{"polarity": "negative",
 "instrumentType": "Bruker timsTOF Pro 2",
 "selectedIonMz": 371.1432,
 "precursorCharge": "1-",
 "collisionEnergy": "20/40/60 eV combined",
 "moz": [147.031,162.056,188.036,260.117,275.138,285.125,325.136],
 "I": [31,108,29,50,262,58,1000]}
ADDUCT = [M+HCOO]-
FORMULA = C16H20F2N2O3
FRAGMENTS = 325.136 C16H19F2N2O3-, 285.125 C16H17N2O3-, 260.117 C14H16N2O3-, 162.056 C9H8NO2-
GROUPS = methoxy, urea, benzene ring
SMILES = c1cc(OC)cc(CNC(=O)N2CCC(=C)CC2)c1OC(F)F
